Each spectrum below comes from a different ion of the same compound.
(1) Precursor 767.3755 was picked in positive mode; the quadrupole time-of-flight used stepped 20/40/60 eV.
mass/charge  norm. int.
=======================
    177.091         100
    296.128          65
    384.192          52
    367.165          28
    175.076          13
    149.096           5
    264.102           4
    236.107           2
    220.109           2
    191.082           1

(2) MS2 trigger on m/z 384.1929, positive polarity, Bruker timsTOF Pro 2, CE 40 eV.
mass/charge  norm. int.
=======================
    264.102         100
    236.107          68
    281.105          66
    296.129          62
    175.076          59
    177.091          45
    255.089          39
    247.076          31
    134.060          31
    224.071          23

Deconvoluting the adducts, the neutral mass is 383.1841 from 767.3755 as [2M+H]+, 383.1856 from 384.1929 as [M+H]+.
Question: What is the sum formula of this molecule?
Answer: C21H25N3O4
Question: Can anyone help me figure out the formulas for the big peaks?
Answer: from the [2M+H]+ precursor, 384.192 C21H26N3O4+; 367.165 C21H23N2O4+; 296.128 C18H18NO3+; 177.091 C11H13O2+; 175.076 C11H11O2+
Question: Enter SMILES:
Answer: N(C)(CC(N)=O)C(=O)c1cccc(NCc2cc(OC)cc3c2OC(C)C3)c1
